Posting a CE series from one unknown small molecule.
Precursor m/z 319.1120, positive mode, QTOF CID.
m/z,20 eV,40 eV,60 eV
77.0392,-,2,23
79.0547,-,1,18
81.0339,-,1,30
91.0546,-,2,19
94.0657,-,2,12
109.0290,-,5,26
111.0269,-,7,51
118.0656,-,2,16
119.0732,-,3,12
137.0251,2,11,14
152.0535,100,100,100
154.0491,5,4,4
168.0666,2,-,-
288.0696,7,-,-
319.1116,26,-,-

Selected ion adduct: [M+H]+. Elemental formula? C16H18N2O3S. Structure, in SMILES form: CN(Cc1nc2c(s1)CCCC2)C(=O)c1cc(O)cc(O)c1.
